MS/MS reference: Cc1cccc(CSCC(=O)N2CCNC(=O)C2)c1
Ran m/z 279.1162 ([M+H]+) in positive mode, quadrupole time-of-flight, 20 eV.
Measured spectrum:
minor, <5%: m/z 279.1186 [C14H19N2O2S+]
intermediate, 5-30%: m/z 140.0168 [C6H6NOS+],101.0713 [C4H9N2O+]
dominant, >30%: m/z 105.0703 [C8H9+]
